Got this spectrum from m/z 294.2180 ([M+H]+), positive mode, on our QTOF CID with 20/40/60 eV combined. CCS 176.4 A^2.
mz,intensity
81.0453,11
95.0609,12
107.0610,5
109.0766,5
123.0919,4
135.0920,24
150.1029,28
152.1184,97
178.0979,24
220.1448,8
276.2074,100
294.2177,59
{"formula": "C16H27N3O2", "smiles": "CC(C)(C)CC(O)CC(=O)N1CCC(c2ccn[nH]2)CC1"}
